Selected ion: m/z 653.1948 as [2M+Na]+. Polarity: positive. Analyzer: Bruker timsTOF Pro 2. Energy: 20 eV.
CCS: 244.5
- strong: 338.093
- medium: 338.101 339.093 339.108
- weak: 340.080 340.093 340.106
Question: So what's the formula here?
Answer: C16H17N3O2S
Question: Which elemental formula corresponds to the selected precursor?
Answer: C32H34N6NaO4S2+
